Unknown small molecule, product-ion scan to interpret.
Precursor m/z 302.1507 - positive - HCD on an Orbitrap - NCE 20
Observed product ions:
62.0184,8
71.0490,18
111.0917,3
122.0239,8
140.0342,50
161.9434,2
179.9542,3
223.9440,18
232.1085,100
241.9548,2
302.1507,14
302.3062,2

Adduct [M+H]+ -> M = 302.1507 - 1.0073 = 301.1434 Da
5 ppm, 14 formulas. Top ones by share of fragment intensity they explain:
C9H25ClN5O2P -0.1 ppm, 79%
C11H22F3N3OS -0.5 ppm, 84%
C16H19N3O3 +2.6 ppm, 85%
Fragment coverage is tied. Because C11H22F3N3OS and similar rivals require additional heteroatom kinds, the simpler C16H19N3O3 is chosen (+2.6 ppm; RDBE 9).
Which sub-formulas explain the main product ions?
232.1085 C12H14N3O2+, loss of C4H6O
122.0239 C6H4NO2+, loss of C10H16N2O
111.0917 C6H11N2+, loss of C10H9NO3
71.0490 C4H7O+, loss of C12H13N3O2
Result: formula C16H19N3O3, SMILES N#CC1CCN(C(=O)c2cccnc2OC2CCOC2)CC1
